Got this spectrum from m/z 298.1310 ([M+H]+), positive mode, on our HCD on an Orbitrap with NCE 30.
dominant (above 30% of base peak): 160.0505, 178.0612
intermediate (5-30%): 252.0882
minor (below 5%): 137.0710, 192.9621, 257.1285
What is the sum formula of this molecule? C15H15N5O2. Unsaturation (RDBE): 11. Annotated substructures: amide; pyridine; pyrazole; pyrimidine. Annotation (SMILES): N(C(=O)c1cnn2ccc(C)nc12)c1cccnc1OCC.
